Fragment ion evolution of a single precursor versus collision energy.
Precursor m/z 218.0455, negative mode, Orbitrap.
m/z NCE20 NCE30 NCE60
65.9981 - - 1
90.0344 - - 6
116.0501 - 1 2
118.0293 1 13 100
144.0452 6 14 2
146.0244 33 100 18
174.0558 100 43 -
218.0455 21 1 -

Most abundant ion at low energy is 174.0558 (C10H8NO2-); at high energy it is 118.0293 (C7H4NO-).
1. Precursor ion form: [M-H]-
2. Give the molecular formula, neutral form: C11H9NO4
3. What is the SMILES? O=C(O)c1cc2cc3c(cc2[nH]1)OCCO3
